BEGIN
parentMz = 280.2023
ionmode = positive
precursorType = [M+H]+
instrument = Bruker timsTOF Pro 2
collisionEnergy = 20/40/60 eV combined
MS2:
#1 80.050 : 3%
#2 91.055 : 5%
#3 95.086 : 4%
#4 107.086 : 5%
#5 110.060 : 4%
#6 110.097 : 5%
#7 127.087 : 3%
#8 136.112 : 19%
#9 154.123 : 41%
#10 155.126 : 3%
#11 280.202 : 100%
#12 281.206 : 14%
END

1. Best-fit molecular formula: C15H25N3O2
2. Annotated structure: C(C)(CC(=O)Nc1c(CC)noc1C)C1CCNCC1
